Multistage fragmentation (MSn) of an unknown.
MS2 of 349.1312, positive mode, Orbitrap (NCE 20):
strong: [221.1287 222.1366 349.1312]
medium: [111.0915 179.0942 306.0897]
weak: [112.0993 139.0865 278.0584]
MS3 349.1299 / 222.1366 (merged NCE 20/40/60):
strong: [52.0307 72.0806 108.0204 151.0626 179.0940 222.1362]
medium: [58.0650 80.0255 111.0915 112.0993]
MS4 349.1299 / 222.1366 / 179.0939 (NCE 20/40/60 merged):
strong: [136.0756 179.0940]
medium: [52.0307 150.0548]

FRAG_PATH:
C18H22ClN2O3+, minus C6H4ClO gives C12H18N2O2+, minus C2H5N gives C10H13NO2+
- Which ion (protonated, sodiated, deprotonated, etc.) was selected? [M+H]+
- Which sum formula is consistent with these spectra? C18H21ClN2O3
- Canonical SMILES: CCN1CCN(C(=O)c2ccc(COc3cccc(Cl)c3)o2)CC1
